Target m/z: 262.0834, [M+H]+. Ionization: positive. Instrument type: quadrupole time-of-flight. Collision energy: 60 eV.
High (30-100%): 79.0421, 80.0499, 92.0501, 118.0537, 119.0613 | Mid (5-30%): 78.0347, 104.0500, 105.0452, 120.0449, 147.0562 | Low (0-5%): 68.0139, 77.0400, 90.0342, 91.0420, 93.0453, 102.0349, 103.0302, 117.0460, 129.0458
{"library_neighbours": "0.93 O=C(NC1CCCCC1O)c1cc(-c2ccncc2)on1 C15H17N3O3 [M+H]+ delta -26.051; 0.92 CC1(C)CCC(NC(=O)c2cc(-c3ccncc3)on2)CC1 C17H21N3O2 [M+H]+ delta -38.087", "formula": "C12H11N3O4", "fragments": "119.0613 C7H7N2+; 80.0499 C5H6N+; 79.0421 C5H5N+", "rdbe": "9", "groups": "carboxylic acid; amide; pyridine", "smiles": "CN(CC(=O)O)C(=O)c1cc(-c2ccncc2)on1", "name": "2-{N-methyl-1-[5-(pyridin-4-yl)-1,2-oxazol-3-yl]formamido}acetic acid"}
